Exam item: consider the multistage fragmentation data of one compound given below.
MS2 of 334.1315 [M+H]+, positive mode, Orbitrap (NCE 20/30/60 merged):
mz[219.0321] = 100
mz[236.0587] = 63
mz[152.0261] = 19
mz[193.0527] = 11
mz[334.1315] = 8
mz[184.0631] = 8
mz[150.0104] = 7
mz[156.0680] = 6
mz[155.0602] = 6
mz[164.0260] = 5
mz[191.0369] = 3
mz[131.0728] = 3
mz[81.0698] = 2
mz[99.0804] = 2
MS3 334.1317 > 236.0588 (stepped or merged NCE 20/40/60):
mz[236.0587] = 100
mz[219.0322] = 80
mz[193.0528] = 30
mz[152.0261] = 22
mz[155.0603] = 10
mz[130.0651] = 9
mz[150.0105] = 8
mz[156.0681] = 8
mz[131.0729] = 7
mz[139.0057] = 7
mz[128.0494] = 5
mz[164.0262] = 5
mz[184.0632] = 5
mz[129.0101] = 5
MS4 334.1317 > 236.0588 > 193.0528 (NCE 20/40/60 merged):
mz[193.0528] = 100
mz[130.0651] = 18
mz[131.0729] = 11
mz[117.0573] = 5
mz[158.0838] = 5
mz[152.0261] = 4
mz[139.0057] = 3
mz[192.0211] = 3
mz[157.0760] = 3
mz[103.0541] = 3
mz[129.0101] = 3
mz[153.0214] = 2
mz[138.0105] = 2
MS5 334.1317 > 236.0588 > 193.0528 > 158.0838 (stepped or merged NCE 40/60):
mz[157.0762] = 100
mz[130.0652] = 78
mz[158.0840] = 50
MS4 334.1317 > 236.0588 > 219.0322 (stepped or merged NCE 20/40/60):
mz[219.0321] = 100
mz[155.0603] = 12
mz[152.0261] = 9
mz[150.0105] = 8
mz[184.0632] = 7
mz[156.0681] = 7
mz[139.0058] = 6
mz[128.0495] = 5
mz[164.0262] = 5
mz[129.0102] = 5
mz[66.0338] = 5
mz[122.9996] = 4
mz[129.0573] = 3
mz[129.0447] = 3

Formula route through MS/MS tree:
C17H21ClN3O2+ -(C6H10O)-> C11H11ClN3O+ -(CHNO)-> C10H10ClN2+ -(Cl)-> C10H10N2+
C17H21ClN3O2+ -(C6H10O)-> C11H11ClN3O+ -(H3N)-> C11H8ClN2O+
Which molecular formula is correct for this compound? C17H20ClN3O2
Suggested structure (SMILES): Cc1c(C(=O)NC2(C)CCOCC2)cnn1-c1ccccc1Cl
